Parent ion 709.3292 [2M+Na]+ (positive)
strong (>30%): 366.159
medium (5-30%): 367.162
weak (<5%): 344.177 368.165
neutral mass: 343.1696
formula: C19H22FN3O2
instrument: Bruker timsTOF Pro 2
collision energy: stepped 20/40/60 eV
ccs: 260.1
